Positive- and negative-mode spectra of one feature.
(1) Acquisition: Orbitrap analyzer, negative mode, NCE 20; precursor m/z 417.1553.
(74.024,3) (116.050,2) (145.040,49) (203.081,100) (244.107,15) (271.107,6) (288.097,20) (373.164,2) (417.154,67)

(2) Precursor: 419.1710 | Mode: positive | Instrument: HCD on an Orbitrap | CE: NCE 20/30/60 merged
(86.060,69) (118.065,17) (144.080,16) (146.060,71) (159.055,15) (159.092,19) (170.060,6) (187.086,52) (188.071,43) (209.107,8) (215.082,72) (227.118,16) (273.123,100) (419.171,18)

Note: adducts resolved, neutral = 418.1626 from 417.1553 as [M-H]-; 418.1637 from 419.1710 as [M+H]+.
formula	C23H22N4O4
fragments	from the [M-H]- precursor, 288.097 C14H14N3O4-, 271.107 C15H15N2O3-, 244.107 C13H14N3O2-, 203.081 C11H11N2O2-, 145.040 C8H5N2O-
class	Organic acids and derivatives / Carboxylic acids and derivatives
smiles	O=C(CCCn1cnc2ccccc2c1=O)NC(Cc1c[nH]c2ccccc12)C(=O)O
